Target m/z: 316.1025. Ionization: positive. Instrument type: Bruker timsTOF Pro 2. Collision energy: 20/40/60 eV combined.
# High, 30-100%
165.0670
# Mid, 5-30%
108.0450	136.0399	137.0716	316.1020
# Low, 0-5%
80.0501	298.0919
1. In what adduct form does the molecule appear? [M+H]+
2. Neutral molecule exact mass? 315.0943
3. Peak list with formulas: 298.0919 C12H11F3N5O+; 165.0670 C8H9N2O2+; 136.0399 C7H6NO2+
4. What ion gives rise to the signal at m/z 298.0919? C12H11F3N5O+
5. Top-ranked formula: C12H12F3N5O2
6. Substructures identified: amide; pyrazole; trifluoromethyl
7. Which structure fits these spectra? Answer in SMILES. Cc1nn(C)c(=O)c(C(=O)Nc2cc(C(F)(F)F)n[nH]2)c1C
